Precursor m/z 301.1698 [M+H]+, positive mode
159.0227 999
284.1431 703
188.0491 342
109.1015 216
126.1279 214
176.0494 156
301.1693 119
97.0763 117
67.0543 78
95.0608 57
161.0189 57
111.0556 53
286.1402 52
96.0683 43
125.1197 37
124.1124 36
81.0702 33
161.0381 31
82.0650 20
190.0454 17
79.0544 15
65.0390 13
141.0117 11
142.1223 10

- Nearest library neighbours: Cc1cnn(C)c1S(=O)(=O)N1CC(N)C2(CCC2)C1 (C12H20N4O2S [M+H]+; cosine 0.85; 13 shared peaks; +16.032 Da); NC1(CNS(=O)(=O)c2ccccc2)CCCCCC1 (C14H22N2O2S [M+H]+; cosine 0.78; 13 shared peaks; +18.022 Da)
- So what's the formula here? C13H24N4O2S
- Top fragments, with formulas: 284.1431 C13H22N3O2S+, 188.0491 C6H10N3O2S+, 126.1279 C8H16N+, 109.1015 C8H13+, 97.0763 C5H9N2+, 96.0683 C5H8N2+, 95.0608 C5H7N2+, 67.0543 C5H7+
- Identify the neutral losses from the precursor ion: H3N (ammonia) to 284.1431
- Propose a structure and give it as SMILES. Cc1n[nH]c(C)c1S(=O)(=O)NCC1(N)CCCCCC1
- Compound: N-[(1-aminocycloheptyl)methyl]-3,5-dimethyl-1H-pyrazole-4-sulfonamide
- MS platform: Bruker timsTOF Pro 2
- Which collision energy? 20/40/60 eV combined
- Collision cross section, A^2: 172.7
